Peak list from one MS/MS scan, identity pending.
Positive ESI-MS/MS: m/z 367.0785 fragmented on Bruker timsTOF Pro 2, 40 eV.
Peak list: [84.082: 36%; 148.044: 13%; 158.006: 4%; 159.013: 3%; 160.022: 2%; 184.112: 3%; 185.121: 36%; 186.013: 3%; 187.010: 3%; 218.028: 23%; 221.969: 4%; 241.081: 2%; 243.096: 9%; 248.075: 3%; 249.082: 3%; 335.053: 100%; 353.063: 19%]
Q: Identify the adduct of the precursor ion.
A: [M+H]+
Q: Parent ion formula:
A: C16H19N2O4S2+
Q: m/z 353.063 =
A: C15H17N2O4S2+
Q: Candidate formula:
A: C16H18N2O4S2
Q: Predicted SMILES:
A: COC(=O)c1nc(-c2ccc(S(=O)(=O)N3CCCCC3)cc2)cs1
